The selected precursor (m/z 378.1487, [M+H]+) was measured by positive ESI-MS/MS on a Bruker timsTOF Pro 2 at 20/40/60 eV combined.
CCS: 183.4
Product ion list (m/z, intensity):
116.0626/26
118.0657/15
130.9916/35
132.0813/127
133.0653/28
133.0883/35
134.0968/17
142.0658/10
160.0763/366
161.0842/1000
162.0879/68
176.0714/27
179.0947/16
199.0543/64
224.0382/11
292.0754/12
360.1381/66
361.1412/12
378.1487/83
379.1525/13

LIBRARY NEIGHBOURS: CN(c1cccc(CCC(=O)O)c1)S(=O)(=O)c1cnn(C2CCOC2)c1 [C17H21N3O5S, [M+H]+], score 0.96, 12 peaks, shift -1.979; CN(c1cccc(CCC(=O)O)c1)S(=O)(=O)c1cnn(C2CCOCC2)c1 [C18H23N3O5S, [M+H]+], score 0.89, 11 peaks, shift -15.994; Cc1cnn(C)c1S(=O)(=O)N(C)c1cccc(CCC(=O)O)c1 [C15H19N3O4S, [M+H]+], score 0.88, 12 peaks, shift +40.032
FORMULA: C18H23N3O4S
FRAGMENTS: 161.0842 C10H11NO+, 160.0763 C10H10NO+, 132.0813 C9H10N+
GROUPS: carboxylic acid; aniline nitrogen; sulfonamide; benzene ring; pyrazole
SMILES: CN(c1cccc(CCC(=O)O)c1)S(=O)(=O)c1cnn(C2CCCC2)c1
